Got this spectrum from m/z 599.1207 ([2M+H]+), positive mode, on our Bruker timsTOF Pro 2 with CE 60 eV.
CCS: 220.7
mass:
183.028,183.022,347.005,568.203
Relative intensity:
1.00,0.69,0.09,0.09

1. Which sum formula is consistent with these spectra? C13H14ClNO5
2. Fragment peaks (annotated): 183.022 C9H8ClO2+
3. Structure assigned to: 2-[2-(8-chloro-2,3-dihydro-1,4-benzodioxin-6-yl)-N-methylacetamido]acetic acid
4. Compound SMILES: CN(CC(=O)O)C(=O)Cc1cc(Cl)c2c(c1)OCCO2
